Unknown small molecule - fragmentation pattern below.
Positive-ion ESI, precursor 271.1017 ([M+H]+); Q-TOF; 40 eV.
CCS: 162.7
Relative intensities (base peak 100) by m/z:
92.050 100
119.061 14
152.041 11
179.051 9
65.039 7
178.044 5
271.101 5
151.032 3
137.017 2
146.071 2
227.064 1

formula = C14H14N4S
groups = pyridine, thiophene, pyrimidine
smiles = Cc1sc2ncnc(NCc3cccnc3)c2c1C
name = 5,6-dimethyl-N-[(pyridin-3-yl)methyl]thieno[2,3-d]pyrimidin-4-amine
